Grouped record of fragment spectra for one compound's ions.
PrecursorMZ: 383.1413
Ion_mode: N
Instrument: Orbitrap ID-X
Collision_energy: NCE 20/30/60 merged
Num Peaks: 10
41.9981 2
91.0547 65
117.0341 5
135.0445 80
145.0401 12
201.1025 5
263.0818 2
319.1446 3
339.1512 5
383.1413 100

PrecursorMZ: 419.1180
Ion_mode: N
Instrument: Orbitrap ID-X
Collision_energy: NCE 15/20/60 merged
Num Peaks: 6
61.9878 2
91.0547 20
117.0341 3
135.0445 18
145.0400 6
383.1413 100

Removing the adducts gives 384.1486 from 383.1413 as [M-H]-; 384.1486 from 419.1180 as [M+Cl]-.
- Assigned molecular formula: C21H21FN2O4
- Peak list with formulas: from the [M-H]- precursor, 339.1512 C20H20FN2O2-, 201.1025 C12H13N2O-, 135.0445 C8H7O2-, 117.0341 C8H5O-, 91.0547 C7H7-
- What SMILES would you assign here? O=C(Cc1cccc(C(=O)O)c1)NC1CCN(C(=O)c2ccccc2F)CC1
